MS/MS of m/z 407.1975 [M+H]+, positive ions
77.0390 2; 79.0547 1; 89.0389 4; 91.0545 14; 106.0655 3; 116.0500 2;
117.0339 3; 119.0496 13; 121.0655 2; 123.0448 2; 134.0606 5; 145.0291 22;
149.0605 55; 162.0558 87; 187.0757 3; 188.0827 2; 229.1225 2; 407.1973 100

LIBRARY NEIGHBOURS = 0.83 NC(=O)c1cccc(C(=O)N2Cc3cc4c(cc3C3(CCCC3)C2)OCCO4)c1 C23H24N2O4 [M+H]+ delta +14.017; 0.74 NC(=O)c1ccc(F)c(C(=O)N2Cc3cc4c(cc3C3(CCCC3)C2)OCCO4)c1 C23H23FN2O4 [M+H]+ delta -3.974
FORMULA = C24H26N2O4
PRECURSOR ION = C24H27N2O4+
FRAGMENTS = 162.0558 C9H8NO2+, 149.0605 C9H9O2+, 145.0291 C9H5O2+, 134.0606 C8H8NO+, 119.0496 C8H7O+, 117.0339 C8H5O+, 91.0545 C7H7+, 89.0389 C7H5+
DIAGNOSTIC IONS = 91.0545 = benzyl/tropylium
GROUPS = amide; benzene ring
SMILES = C1CCCC12CN(C(=O)c1ccc(CC(N)=O)cc1)Cc1cc3c(cc12)OCCO3
INSTRUMENT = Bruker timsTOF Pro 2
COLLISION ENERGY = 20/40/60 eV combined
CCS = 205.1
